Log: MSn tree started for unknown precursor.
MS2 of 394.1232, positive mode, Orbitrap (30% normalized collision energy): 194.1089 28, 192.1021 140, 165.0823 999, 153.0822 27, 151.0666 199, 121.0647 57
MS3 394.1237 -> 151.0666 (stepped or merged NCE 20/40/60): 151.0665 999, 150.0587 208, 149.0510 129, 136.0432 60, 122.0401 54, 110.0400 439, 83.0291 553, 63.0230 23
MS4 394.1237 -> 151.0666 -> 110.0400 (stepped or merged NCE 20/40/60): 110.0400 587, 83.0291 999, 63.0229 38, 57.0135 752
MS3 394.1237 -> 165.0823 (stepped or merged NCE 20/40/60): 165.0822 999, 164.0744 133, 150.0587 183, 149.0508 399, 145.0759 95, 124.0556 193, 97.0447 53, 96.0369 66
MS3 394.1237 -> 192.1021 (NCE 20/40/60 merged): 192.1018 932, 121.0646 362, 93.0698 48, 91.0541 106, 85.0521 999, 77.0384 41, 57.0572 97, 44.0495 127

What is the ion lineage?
C18H21FN3O4S+ -(C10H13NO4S)-> C8H8FN2+ -(C2H3N)-> C6H5FN+
C18H21FN3O4S+ -(C9H11NO4S)-> C9H10FN2+
C18H21FN3O4S+ -(C7H7FN2O2S)-> C11H14NO2+
Fragmented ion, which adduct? [M+H]+
Based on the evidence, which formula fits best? C18H20FN3O4S
SMILES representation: Cc1cccc(OCC(=O)NCCN2c3cc(F)ccc3N(C)S2(=O)=O)c1
